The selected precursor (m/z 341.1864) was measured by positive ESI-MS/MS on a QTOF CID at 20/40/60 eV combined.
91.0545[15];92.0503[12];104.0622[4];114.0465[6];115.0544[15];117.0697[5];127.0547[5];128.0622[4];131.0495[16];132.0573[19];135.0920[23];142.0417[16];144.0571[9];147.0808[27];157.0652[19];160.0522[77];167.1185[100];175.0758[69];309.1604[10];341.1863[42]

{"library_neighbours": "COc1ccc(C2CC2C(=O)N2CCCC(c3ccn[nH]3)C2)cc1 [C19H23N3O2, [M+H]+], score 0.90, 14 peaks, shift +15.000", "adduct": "[M+H]+", "formula": "C20H24N2O3", "diagnostic_ions": "91.0545 = benzyl/tropylium", "smiles": "COCCN(Cc1ccccn1)C(=O)C1CC1c1ccc(OC)cc1"}
